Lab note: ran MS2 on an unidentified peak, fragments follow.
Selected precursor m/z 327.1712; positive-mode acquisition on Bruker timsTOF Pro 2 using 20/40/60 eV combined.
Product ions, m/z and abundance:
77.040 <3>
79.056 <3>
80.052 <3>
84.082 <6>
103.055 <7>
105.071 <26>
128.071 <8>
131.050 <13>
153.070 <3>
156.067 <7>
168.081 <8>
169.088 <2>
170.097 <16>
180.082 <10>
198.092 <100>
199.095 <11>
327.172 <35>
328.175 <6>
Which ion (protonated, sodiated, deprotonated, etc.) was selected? [M+H]+. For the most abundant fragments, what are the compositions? 198.092 C13H12NO+, 180.082 C13H10N+, 170.097 C12H12N+, 168.081 C12H10N+, 156.067 C7H10NO3+, 128.071 C6H10NO2+, 105.071 C8H9+, 103.055 C8H7+. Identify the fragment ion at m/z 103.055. C8H7+. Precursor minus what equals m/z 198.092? C6H11NO2. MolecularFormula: C19H22N2O3. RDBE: 10. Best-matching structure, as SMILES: CC1(C(=O)O)CCN(C(=O)c2cccn2CCc2ccccc2)C1.
